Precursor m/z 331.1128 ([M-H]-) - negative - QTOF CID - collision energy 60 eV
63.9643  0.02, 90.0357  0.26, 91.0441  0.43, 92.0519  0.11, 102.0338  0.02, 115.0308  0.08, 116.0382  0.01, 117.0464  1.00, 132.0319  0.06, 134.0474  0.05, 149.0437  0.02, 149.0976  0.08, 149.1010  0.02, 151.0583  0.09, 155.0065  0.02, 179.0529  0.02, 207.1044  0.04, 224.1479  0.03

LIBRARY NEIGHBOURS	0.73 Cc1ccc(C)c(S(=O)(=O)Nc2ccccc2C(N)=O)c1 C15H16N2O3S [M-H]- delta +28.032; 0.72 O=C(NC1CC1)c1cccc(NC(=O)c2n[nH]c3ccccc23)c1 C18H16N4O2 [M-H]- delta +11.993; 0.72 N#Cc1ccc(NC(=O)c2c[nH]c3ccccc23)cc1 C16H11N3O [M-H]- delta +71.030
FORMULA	C17H20N2O3S
SMILES	Cc1cc(C)c(C)c(S(=O)(=O)Nc2ccccc2C(N)=O)c1C
